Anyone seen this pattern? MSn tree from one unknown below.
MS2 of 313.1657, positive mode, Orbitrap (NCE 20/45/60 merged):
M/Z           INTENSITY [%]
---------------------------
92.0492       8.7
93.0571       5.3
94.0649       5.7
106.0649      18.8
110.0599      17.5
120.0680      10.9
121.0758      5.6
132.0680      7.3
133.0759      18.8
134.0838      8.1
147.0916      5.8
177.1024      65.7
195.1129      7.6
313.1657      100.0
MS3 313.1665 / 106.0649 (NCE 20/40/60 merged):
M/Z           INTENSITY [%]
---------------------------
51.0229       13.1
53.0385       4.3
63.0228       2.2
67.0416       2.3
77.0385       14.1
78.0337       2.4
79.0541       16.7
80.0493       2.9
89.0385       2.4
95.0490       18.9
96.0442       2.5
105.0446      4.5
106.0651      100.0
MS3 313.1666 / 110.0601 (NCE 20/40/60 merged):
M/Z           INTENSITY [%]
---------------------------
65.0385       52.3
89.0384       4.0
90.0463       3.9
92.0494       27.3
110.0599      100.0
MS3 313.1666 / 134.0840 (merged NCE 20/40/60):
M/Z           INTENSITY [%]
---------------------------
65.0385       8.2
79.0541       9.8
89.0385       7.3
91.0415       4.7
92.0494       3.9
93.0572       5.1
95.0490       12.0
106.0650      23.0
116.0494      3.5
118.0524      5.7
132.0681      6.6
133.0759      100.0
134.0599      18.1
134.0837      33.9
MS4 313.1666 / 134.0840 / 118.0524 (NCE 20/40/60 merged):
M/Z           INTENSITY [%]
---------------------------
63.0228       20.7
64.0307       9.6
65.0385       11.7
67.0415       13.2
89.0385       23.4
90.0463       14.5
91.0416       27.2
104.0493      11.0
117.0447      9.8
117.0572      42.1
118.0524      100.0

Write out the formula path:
C17H21N4O2+, minus C9H11N2O2 gives C8H10N2+, minus CH4 gives C7H6N2+
1. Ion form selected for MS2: [M+H]+
2. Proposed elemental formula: C17H20N4O2
3. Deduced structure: N1(c2cccc(CNC(=O)c3cccc(C)n3)n2)CCOCC1
